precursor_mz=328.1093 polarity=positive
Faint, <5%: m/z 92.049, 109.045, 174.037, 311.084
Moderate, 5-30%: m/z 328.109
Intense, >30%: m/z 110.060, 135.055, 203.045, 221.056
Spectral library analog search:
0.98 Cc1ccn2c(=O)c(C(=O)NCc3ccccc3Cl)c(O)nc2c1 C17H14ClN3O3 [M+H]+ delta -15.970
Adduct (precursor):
[M+H]+
Neutral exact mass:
327.1019
Assigned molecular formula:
C17H14FN3O3
Which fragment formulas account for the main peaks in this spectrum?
203.045 C10H7N2O3+; 135.055 C7H7N2O+; 109.045 C7H6F+
Any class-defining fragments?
109.045 = fluorobenzyl
Putative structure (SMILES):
Cc1cccn2c(=O)c(C(=O)NCc3ccc(F)cc3)c(O)nc12
Which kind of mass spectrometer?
Orbitrap ID-X
Which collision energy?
merged NCE 20/30/60
